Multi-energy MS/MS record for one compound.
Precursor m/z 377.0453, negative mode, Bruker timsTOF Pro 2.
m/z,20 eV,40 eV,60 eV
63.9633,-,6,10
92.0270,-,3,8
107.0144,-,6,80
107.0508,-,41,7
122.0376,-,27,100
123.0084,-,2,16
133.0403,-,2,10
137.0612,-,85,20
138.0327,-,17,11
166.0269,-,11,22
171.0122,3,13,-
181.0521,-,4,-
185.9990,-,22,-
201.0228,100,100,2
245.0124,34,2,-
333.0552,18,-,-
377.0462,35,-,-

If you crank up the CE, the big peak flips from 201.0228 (C8H9O4S-) to 122.0376 (C7H6O2-).
Q: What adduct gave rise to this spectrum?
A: [M-H]-
Q: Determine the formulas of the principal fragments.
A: 333.0552 C15H13N2O5S-, 245.0124 C9H9O6S-, 201.0228 C8H9O4S-, 185.9990 C7H6O4S-, 171.0122 C7H7O3S-, 166.0269 C8H6O4-, 137.0612 C8H9O2-, 122.0376 C7H6O2-
Q: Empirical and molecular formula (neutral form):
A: C16H14N2O7S
Q: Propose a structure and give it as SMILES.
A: COc1cc(S(=O)(=O)Nc2cc(C#N)ccc2O)cc(C(=O)O)c1OC
